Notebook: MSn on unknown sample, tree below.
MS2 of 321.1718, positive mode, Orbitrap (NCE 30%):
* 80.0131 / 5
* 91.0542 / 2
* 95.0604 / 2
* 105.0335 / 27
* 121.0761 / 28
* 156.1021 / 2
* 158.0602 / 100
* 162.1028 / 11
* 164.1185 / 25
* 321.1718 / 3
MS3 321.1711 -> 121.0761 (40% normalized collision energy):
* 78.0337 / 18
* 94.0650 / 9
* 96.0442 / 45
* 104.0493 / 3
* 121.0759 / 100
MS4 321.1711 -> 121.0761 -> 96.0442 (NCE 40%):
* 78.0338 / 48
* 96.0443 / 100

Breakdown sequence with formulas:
C19H21N4O+ -(C12H12N2O)-> C7H9N2+
Adduct: [M+H]+
Formula: C19H20N4O
Smiles: c1ccc(-c2oncc2CN2CCN(c3ccccn3)CC2)cc1
Name: 1-[(5-PHENYL-1,2-OXAZOL-4-YL)METHYL]-4-(PYRIDIN-2-YL)PIPERAZINE
